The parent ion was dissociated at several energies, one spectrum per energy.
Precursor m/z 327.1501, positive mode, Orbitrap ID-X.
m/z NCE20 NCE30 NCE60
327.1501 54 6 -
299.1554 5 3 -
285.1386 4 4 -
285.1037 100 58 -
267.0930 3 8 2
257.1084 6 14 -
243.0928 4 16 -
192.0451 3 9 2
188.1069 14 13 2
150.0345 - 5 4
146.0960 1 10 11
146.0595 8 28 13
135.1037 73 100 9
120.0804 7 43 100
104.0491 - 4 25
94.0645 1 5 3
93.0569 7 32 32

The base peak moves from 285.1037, C16H14FN2O2+, at the lowest energy to 120.0804, C8H10N+, at the highest.
1. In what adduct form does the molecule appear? [M+H]+
2. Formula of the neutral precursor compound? C19H19FN2O2
3. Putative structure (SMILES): CC(C)c1ccc(NC2CC(=O)N(c3ccc(F)cc3)C2=O)cc1
